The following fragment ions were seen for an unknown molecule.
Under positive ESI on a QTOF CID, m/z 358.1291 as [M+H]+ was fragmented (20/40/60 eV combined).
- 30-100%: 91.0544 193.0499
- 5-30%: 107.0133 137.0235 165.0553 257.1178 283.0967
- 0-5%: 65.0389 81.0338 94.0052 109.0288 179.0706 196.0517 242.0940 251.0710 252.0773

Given [M+H]+, one obtains M = 358.1291 - 1.0073 = 357.1218 Da.
Only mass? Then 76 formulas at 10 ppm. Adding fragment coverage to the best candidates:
C12H19N7O4S -0.3 ppm, 99%
C19H19NO6 +1.6 ppm, 100%
C12H16F5N5O2 -1.7 ppm, 99%
C20H15N5O2 -2.1 ppm, 100%
C17H16FN5O3 -5.3 ppm, 100%
Both C19H19NO6 and C20H15N5O2 account for the product ions equally. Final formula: C19H19NO6 (+1.6 ppm, RDBE 11).
Given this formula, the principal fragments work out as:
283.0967 C17H15O4+, loss of C2H5NO2
193.0499 C10H9O4+, loss of C9H11NO2
179.0706 C10H11O3+, loss of C9H9NO3
165.0553 C9H9O3+, loss of C10H11NO3
137.0235 C7H5O3+, loss of C12H15NO3
109.0288 C6H5O2+, loss of C13H15NO4
107.0133 C6H3O2+, loss of C13H17NO4
91.0544 C7H7+, loss of C12H13NO6; benzyl/tropylium
Explained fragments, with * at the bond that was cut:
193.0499 *C(=O)c1cc(OC)c2c(c1)OCCO2
165.0553 *c1cc(OC)c2c(c1)OCCO2
91.0544 *Cc1ccccc1
Best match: c1cccc(COC(=O)CNC(=O)c2cc(OC)c3c(c2)OCCO3)c1 [C19H19NO6]
